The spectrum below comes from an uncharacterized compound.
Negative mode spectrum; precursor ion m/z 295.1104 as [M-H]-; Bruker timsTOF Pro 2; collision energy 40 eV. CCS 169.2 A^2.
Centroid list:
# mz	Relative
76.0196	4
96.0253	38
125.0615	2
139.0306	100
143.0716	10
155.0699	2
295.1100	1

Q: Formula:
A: C14H17FN2O4
Q: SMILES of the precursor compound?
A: c1(C(=O)NCC(C(=O)O)C2CCOCC2)cncc(F)c1
Q: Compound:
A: 3-[(5-fluoropyridin-3-yl)formamido]-2-(oxan-4-yl)propanoic acid
